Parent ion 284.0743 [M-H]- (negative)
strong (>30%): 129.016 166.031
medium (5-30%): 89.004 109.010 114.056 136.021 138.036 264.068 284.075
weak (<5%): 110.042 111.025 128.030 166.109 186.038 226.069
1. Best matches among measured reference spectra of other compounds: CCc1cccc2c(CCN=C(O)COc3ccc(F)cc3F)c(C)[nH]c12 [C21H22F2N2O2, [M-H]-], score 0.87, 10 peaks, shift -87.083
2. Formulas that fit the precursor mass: C13H13F2NO4 (+1.1 ppm), C8H14ClF2N5O2 (+4.1 ppm), C13H17Cl2N3 (+5.7 ppm), C19H11NO2 (+9.1 ppm), C11H12F5NO2 (+9.7 ppm); 32 CHNOPSFCl formulas within 10 ppm
3. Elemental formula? C13H13F2NO4
4. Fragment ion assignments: 166.031 C8H5FNO2-, 138.036 C7H5FNO-, 129.016 C6H3F2O-
5. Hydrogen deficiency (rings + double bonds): 7
6. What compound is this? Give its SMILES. c1(F)cc(F)ccc1OCC(=O)NC1CC(C(=O)O)C1
7. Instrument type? Bruker timsTOF Pro 2
8. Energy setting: stepped 20/40/60 eV
9. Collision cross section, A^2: 160.9
